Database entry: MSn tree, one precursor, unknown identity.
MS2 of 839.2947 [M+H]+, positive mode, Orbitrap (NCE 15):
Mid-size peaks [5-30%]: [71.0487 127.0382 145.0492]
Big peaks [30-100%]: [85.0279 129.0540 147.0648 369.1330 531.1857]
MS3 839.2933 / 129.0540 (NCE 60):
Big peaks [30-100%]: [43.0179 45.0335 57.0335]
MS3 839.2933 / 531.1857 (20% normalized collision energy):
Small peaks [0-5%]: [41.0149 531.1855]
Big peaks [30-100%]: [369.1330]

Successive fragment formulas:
C39H51O20+, minus C33H42O17 gives C6H9O3+
C39H51O20+, minus C12H20O9 gives C27H31O11+
Elemental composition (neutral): C39H50O20. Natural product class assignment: Shikimates and Phenylpropanoids; Flavonoids. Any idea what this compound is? Epimedin A. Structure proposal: COc1ccc(-c2oc3c(CC=C(C)C)c(OC4OC(CO)C(O)C(O)C4O)cc(O)c3c(=O)c2OC2OC(C)C(O)C(O)C2OC2OC(CO)C(O)C(O)C2O)cc1.
